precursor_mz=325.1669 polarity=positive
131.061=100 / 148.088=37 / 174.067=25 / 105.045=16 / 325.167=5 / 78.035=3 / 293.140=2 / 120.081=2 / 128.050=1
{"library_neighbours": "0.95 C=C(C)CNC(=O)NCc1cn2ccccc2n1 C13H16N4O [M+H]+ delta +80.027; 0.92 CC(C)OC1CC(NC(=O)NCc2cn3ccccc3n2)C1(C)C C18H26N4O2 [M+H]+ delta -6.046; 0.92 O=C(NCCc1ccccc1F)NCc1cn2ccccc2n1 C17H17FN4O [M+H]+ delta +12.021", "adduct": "[M+H]+", "neutral_mass": "324.1586", "formula": "C18H20N4O2", "groups": "methoxy, urea, benzene ring, pyridine, imidazole", "name": "3-({imidazo[1,2-a]pyridin-2-yl}methyl)-1-(2-methoxy-2-phenylethyl)urea", "smiles": "COC(CNC(=O)NCc1cn2ccccc2n1)c1ccccc1", "instrument": "Bruker timsTOF Pro 2", "collision_energy": "20/40/60 eV combined", "ccs": "179.6"}
